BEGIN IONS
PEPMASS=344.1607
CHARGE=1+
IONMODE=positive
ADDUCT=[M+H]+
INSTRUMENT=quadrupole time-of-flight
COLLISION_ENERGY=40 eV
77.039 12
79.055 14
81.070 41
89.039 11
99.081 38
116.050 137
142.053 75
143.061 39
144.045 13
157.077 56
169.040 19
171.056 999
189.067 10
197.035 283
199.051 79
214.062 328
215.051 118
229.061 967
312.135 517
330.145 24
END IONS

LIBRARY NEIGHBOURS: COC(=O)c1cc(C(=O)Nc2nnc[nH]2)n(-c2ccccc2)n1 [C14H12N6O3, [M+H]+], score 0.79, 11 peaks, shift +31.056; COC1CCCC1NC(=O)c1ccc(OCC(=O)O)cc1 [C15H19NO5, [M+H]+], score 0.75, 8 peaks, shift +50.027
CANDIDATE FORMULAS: C18H21N3O4 (+0.6 ppm), C11H18F5N7 (-2.8 ppm), C17H26ClNO4 (-4.7 ppm), C10H26ClN7O2S (-6.7 ppm), C14H17N9O2 (+8.5 ppm); 52 CHNOPSFCl formulas within 10 ppm
FORMULA: C18H21N3O4
FRAGMENTS: 312.135 C17H18N3O3+, 229.061 C12H9N2O3+, 214.062 C11H8N3O2+, 197.035 C11H5N2O2+, 171.056 C10H7N2O+
SMILES: COC(=O)c1cc(C(=O)NC(C)C2CCCO2)n(-c2ccccc2)n1
NAME: methyl 5-{[1-(oxolan-2-yl)ethyl]carbamoyl}-1-phenyl-1H-pyrazole-3-carboxylate
